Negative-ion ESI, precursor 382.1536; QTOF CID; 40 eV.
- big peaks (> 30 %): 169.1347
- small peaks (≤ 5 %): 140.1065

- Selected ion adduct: [M+HCOO]-
- What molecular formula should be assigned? C17H24ClN3O2
- Propose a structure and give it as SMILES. O=C(CC1CCCC1)NCCNC(=O)NCc1ccccc1Cl
